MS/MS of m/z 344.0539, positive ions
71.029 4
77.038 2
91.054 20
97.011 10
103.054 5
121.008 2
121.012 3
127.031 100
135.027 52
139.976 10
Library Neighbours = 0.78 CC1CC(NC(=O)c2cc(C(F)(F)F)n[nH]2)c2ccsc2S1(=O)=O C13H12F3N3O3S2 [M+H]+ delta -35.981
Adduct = [M+H]+
Neutral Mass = 343.0461
Formula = C13H14FN3O3S2
Precursor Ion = C13H15FN3O3S2+
Fragments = 135.027 C8H7S+, 127.031 C5H4FN2O+, 97.011 C5H5S+
Groups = amide, sulfone, thiophene, pyrazole, aryl fluoride
Smiles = Cc1[nH]nc(C(=O)NC2CC(C)S(=O)(=O)c3sccc32)c1F
Instrument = Bruker timsTOF Pro 2
Collision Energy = 60 eV
Ccs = 171.7
